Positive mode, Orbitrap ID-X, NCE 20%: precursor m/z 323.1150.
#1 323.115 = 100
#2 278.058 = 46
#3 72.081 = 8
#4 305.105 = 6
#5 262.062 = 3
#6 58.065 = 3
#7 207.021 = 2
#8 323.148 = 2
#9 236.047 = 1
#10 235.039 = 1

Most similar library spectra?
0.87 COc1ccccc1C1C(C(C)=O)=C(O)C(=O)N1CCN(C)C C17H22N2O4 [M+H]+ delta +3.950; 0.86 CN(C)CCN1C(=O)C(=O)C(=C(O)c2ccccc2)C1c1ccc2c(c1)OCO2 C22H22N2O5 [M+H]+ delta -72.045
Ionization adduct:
[M+H]+
What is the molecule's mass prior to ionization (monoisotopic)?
322.1084
Formulas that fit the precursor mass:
C14H21ClF2N2S (-1.5 ppm), C15H19N2O4P (-1.6 ppm), C16H19ClN2O3 (-2.2 ppm); 31 CHNOPSFCl formulas within 5 ppm
Based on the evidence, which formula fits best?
C16H19ClN2O3
Which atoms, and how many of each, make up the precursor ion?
C16H20ClN2O3+
Which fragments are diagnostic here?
58.065 = dimethyliminium
Which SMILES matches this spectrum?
CC(=O)C1=C(O)C(=O)N(CCN(C)C)C1c1ccc(Cl)cc1
